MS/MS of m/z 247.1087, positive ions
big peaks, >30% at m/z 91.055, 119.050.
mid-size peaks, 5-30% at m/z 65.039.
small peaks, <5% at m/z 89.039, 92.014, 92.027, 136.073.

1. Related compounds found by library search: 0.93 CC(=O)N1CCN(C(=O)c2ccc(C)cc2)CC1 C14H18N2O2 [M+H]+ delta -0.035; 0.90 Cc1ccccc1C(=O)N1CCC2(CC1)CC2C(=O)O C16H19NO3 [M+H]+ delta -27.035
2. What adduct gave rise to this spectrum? [M+H]+
3. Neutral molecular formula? C13H14N2O3
4. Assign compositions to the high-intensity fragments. 119.050 C8H7O+, 91.055 C7H7+, 89.039 C7H5+
5. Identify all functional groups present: amide; imide; benzene ring
6. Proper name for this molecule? N-(2,6-dioxopiperidin-3-yl)-3-methylbenzamide
7. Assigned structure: Cc1cccc(C(=O)NC2CCC(=O)NC2=O)c1
8. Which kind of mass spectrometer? Bruker timsTOF Pro 2
9. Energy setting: 20/40/60 eV combined
10. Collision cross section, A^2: 154.9
